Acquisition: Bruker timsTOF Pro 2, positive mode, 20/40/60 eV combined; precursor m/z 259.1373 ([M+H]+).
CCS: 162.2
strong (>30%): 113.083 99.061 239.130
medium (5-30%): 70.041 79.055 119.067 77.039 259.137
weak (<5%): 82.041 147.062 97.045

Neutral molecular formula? C11H16F2N4O
Top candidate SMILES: CN(Cc1ncn[nH]1)C(=O)C1CCC(F)(F)CC1
Structure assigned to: 4,4-difluoro-N-methyl-N-[(4H-1,2,4-triazol-3-yl)methyl]cyclohexane-1-carboxamide
